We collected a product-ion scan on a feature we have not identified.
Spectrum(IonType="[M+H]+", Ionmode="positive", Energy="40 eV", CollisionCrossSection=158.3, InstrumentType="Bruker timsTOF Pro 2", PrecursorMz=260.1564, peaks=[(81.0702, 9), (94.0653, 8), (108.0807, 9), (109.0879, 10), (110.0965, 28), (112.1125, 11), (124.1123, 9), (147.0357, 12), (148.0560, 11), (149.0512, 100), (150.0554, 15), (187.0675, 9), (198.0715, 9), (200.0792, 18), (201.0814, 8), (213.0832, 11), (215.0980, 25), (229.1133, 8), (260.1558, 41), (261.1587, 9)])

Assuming [M+H]+, subtracting the adduct gives 260.1564 - 1.0073 = 259.1491 Da for the neutral.
Tolerance 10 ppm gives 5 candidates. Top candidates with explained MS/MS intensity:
C12H19F2N3O -1.9 ppm, 39%
C15H18FN3 +2.5 ppm, 81%
C10H21N5OS +9.4 ppm, 42%
C10H21N5OS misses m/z 149.0512; C15H18FN3 gets it as C8H6FN2+.
In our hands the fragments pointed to C15H18FN3: +2.5 ppm, RDBE 8.
Observed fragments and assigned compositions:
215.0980 C13H12FN2+, loss of C2H7N
149.0512 C8H6FN2+, loss of C7H13N
148.0560 C9H7FN+, loss of C6H12N2
147.0357 C8H4FN2+, loss of C7H15N
110.0965 C7H12N+, loss of C8H7FN2
Top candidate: rac-2-[(3aR,7aR)-5-methyl-octahydro-1H-pyrrolo[3,4-c]pyridin-2-yl]-6-fluorobenzonitrile, C15H18FN3, SMILES CN1CCC2CN(c3cccc(F)c3C#N)CC2C1
